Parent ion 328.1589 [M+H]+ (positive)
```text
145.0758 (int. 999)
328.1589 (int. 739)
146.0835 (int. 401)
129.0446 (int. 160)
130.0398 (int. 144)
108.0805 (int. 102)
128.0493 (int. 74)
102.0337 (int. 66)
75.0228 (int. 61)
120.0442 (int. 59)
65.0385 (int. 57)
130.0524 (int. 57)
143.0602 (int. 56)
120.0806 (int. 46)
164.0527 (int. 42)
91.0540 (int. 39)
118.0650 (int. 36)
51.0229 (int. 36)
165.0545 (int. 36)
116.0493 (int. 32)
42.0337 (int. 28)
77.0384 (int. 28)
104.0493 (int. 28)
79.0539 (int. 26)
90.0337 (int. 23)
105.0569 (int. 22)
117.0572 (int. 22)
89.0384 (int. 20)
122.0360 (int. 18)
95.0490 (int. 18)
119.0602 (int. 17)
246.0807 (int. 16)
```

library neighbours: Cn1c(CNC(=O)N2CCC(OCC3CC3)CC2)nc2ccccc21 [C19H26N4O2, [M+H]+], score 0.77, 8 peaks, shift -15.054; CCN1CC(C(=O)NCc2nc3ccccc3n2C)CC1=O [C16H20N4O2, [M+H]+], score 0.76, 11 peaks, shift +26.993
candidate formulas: C17H21N5S (-0.4 ppm), C16H23ClFN3O (+0.8 ppm), C14H19F2N5O2 (+2.9 ppm), C14H22FN5OS (-3.9 ppm); 17 CHNOPSFCl formulas within 5 ppm
formula: C17H21N5S
fragments: 120.0806 C8H10N+, 118.0650 C8H8N+, 108.0805 C7H10N+, 102.0337 C7H4N+, 91.0540 C7H7+, 75.0228 C6H3+
diagnostic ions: 77.0384 = phenyl
smiles: CN(C)c1cccc(-c2nn3c(C4CCCCC4)nnc3s2)c1
instrument: Orbitrap ID-X, MSn scans merged into one pseudo-MS2
collision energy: merged NCE 20/40/45/60
